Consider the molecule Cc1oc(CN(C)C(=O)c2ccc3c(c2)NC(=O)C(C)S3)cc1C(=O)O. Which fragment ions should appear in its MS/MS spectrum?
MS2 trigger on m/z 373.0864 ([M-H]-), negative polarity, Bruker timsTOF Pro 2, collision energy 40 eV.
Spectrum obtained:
178.033 : 100; 177.026 : 49; 235.056 : 35; 275.050 : 21; 260.027 : 15; 191.030 : 14; 247.055 : 13; 301.102 : 12
CCS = 186.4
